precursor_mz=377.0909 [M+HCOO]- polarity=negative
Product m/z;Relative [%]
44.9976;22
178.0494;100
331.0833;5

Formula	C17H17ClN2O3
Groups	amide, lactam, benzene ring, furan, aryl chloride
Smiles	Cc1ccc(N2CC(C(=O)NCc3ccco3)CC2=O)cc1Cl
Instrument	Orbitrap ID-X
Collision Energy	15% (normalized)
